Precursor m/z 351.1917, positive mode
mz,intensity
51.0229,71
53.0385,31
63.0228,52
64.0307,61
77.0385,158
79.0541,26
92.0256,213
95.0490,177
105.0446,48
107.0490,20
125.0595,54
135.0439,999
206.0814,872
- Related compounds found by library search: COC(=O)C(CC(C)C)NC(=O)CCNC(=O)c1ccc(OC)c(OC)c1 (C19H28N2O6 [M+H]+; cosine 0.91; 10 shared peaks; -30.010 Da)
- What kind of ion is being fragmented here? [M+H]+
- Candidate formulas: C18H32ClFOS (-0.6 ppm), C18H26N2O5 (+0.7 ppm), C11H23F5N6O (-2.6 ppm), C13H27ClN6O3 (+3.2 ppm), C16H31O6P (-4.0 ppm); 21 CHNOPSFCl formulas within 5 ppm
- Formula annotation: C18H26N2O5
- Which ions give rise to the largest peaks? 206.0814 C11H12NO3+, 135.0439 C8H7O2+, 92.0256 C6H4O+
- Anything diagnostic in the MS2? 135.0439 = methylenedioxybenzyl or methoxybenzoyl; 77.0385 = phenyl
- Top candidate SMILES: COC(=O)C(CC(C)C)NC(=O)CCNC(=O)c1ccc(OC)cc1
- Which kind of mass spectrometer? Orbitrap ID-X, MSn scans merged into one pseudo-MS2
- Which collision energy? stepped or merged NCE 20/30/40/60
